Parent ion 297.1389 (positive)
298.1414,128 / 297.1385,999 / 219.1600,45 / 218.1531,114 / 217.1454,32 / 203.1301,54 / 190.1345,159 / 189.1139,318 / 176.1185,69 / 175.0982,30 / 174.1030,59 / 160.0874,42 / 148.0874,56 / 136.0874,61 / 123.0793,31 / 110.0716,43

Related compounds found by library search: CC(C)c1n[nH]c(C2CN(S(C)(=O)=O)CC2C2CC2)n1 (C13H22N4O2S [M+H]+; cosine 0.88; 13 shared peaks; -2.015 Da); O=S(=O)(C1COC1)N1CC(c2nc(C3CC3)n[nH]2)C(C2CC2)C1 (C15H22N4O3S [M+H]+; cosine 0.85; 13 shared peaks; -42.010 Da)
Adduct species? [M+H]+
Neutral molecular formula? C13H20N4O2S
Fragment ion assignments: 218.1531 C12H18N4+; 190.1345 C11H16N3+; 189.1139 C10H13N4+; 176.1185 C10H14N3+; 136.0874 C7H10N3+
Output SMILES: CS(=O)(=O)N1CC(c2nc(C3CC3)n[nH]2)C(C2CC2)C1
Instrument: Bruker timsTOF Pro 2
Which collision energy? stepped 20/40/60 eV
Collision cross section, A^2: 166.4
